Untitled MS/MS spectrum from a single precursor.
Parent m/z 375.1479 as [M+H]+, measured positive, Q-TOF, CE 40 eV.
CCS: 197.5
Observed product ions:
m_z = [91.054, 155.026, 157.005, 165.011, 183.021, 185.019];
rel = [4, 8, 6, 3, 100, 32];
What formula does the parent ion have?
C20H24ClN2O3+
Interpreted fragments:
183.021 C9H8ClO2+, 165.011 C9H6ClO+, 157.005 C7H6ClO2+, 155.026 C8H8ClO+, 91.054 C7H7+
Fingerprint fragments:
91.054 = benzyl/tropylium
Formula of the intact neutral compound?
C20H23ClN2O3
What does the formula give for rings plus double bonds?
10
Structural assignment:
CCCC(=O)Nc1cccc(CNCc2cc(Cl)c3c(c2)OCCO3)c1
